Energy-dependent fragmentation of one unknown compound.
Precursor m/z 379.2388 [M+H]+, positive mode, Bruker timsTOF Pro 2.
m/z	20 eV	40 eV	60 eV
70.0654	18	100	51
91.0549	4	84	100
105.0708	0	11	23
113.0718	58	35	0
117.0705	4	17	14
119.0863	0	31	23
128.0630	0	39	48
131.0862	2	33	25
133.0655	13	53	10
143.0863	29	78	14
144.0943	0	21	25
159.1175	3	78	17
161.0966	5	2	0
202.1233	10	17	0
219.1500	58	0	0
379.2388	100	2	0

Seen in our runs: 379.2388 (C24H31N2O2+) tops the low-energy scan, 91.0549 (C7H7+) tops the high-energy scan.
1. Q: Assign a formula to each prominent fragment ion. 219.1500 C13H19N2O+, 202.1233 C13H16NO+, 159.1175 C12H15+, 144.0943 C11H12+, 143.0863 C11H11+, 133.0655 C9H9O+, 131.0862 C10H11+, 128.0630 C10H8+
2. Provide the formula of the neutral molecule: C24H30N2O2
3. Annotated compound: 2-(2,6-dimethylphenyl)-N-[(oxolan-3-yl)(phenyl)methyl]pyrrolidine-1-carboxamide
4. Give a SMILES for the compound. Cc1cccc(C)c1C1CCCN1C(=O)NC(c1ccccc1)C1CCOC1
